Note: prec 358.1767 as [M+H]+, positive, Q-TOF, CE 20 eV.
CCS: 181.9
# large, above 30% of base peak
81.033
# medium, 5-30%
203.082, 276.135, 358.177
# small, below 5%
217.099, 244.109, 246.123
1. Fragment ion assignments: 276.135 C14H18N3O3+; 203.082 C11H11N2O2+; 81.033 C5H5O+
2. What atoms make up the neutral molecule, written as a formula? C19H23N3O4
3. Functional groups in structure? amide; methoxy; pyridine; furan
4. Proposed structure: CCCc1noc2nc(C)cc(C(=O)N(CCOC)Cc3ccco3)c12
